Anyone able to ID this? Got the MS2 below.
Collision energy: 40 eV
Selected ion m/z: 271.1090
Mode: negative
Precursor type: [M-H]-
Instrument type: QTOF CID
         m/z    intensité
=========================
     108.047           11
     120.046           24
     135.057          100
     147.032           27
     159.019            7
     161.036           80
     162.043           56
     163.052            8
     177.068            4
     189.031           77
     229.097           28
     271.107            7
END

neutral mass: 272.1161
fragments: 229.097 C13H13N2O2-, 189.031 C9H5N2O3-, 162.043 C8H6N2O2-, 161.036 C8H5N2O2-, 135.057 C7H7N2O-
formula: C15H16N2O3
rdbe: 9
smiles: O=C1COc2cc(NC(=O)C3CC=CC3)ccc2N1C
name: N-(4-methyl-3-oxo-3,4-dihydro-2H-1,4-benzoxazin-7-yl)cyclopent-3-ene-1-carboxamide
